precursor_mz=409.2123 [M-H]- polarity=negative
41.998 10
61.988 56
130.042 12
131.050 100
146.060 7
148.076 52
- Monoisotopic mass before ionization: 410.2206
- What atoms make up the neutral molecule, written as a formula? C24H30N2O4
- Can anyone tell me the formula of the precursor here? C24H29N2O4-
- Key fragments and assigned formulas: 148.076 C9H10NO-; 146.060 C9H8NO-; 131.050 C9H7O-; 130.042 C9H6O-; 41.998 CNO-
- List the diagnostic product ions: 41.998 = cyanate
- Substructure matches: phenol; urea; benzene ring
- Compound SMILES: CCOc1ccc(C2(CNC(=O)NC3CCc4c(O)cccc43)CCOCC2)cc1
- MS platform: Orbitrap ID-X
- Collision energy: NCE 60
